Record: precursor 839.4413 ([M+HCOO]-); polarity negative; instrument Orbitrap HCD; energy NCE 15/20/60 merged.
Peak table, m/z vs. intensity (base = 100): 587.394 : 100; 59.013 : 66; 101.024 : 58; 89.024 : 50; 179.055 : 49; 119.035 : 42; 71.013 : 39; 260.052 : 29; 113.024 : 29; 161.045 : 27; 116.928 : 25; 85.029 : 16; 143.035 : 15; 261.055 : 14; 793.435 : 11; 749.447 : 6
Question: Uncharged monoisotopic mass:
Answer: 794.4453
Question: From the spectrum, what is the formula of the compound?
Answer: C42H66O14
Question: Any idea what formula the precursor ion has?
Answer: C43H67O16-
Question: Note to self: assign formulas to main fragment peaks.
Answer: 587.394 C35H55O7-, 101.024 C4H5O3-, 59.013 C2H3O2-
Question: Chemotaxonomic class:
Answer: Lipids and lipid-like molecules > Prenol lipids > Terpene glycosides
Question: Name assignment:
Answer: Quinovic acid 3-O-(6-deoxy-beta-D-glucopyranoside) 28-O-beta-D-glucopyranosyl ester
Question: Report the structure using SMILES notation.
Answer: CC12CCC(OC3OC(C)C(O)C(O)C3O)C(C)(C)C1CCC1(C)C2CC=C2C3C(C)C(C)CCC3(C(=O)OC3OC(CO)C(O)C(O)C3O)CCC21C(=O)O
